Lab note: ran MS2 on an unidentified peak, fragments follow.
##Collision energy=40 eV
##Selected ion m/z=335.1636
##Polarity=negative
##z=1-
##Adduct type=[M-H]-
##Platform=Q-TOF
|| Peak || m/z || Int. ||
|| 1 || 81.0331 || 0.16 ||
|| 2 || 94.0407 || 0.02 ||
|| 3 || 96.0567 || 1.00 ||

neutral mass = 336.1710
precursor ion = C15H20FN6O2-
formula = C15H21FN6O2
groups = tertiary amine, urea, pyrrolidine, pyrazole
smiles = Cc1cc(CN2CC(F)CC2CNC(=O)Nc2ccnn2C)on1
